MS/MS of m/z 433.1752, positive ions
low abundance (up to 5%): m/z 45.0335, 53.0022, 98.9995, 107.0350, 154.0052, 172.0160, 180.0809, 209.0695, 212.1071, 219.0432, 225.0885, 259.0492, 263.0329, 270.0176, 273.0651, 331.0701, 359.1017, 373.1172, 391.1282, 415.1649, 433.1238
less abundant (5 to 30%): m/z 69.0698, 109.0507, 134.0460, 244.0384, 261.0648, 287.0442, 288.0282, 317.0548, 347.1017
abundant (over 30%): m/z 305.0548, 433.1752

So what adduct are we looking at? [M+H]+. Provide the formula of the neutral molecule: C20H25ClN6O3. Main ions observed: 305.0548 C12H10ClN6O2+, 288.0282 C12H7ClN5O2+, 261.0648 C11H10ClN6+. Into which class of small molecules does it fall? Purines and purine derivatives. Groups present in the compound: carboxylic acid, alcohol, aniline nitrogen, benzene ring, imidazole, pyrimidine, aryl chloride. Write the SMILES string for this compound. CC(C)C(CO)Nc1nc(Nc2ccc(C(=O)O)c(Cl)c2)c2ncn(C(C)C)c2n1. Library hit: Purvalanol B. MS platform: Orbitrap ID-X, MSn scans merged into one pseudo-MS2. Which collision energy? stepped or merged NCE 20/40/45/60.
